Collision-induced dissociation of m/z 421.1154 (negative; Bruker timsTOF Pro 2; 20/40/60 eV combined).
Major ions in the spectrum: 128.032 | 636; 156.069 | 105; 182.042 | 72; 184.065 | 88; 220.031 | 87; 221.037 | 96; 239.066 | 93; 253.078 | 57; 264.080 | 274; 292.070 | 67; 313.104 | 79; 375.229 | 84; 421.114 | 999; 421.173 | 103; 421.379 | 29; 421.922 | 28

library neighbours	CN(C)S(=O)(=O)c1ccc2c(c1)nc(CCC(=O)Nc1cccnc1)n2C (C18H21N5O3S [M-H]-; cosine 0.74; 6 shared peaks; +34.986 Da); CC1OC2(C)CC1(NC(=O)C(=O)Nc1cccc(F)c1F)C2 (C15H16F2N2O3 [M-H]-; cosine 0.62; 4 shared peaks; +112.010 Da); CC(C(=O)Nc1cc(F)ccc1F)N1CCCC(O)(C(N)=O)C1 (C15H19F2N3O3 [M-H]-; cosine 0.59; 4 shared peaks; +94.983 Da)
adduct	[M-H]-
formula	C19H20F2N4O3S
groups	amide; sulfonamide; benzene ring; imidazole; aryl fluoride
smiles	CN(C)S(=O)(=O)c1ccc2c(c1)nc(CCC(=O)Nc1ccc(F)c(F)c1)n2C
